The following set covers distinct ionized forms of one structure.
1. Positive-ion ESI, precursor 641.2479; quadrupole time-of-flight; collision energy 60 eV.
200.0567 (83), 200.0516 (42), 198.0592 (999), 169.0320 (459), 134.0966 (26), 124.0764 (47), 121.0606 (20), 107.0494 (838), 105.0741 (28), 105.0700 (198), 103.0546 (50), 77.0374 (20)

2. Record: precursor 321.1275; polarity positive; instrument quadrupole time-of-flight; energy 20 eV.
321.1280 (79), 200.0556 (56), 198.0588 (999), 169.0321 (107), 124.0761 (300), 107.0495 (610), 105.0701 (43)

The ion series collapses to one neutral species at 320.1203 from 641.2479 as [2M+H]+; 320.1202 from 321.1275 as [M+H]+.
FORMULA: C16H20N2O3S
FRAGMENTS: from the [2M+H]+ precursor, 198.0592 C9H12NO2S+; 169.0320 C8H9O2S+; 107.0494 C7H7O+; 105.0700 C8H9+; 103.0546 C8H7+
SMILES: CNS(=O)(=O)c1cccc(C(C)NCc2cccc(O)c2)c1
